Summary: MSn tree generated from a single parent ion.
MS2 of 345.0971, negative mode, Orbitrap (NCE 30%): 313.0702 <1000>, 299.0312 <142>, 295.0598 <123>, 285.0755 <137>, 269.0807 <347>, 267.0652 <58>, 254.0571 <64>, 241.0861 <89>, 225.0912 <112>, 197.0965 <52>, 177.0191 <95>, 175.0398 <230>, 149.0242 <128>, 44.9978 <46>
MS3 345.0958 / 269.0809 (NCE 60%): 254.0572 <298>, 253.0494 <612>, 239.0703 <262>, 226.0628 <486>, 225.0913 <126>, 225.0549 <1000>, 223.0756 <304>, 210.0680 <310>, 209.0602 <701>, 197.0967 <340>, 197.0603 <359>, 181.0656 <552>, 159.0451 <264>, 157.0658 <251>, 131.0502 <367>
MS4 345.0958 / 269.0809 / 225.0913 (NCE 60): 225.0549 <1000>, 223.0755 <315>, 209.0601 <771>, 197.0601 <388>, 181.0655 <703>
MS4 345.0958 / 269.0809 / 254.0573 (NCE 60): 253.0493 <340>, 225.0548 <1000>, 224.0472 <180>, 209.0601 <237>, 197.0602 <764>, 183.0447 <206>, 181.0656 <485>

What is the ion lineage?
C18H17O7-, minus C2H4O3 gives C16H13O4-, minus CO2 gives C15H13O2-
C18H17O7-, minus C2H4O3 gives C16H13O4-, minus CH3 gives C15H10O4-
ADDUCT	[M-H]-
FORMULA	C18H18O7
CLASS	Ethers
SMILES	O1Cc2c(C)c(Oc3cc(C)cc(O)c3COC)c(O)c(O)c2C1=O
NAME	6,7-dihydroxy-5-[3-hydroxy-2-(methoxymethyl)-5-methylphenoxy]-4-methyl-3H-2-benzofuran-1-one
